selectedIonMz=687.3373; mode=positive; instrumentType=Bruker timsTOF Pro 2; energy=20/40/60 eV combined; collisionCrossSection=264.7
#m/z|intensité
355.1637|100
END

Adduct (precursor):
[2M+Na]+
What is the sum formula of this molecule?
C18H24N2O4
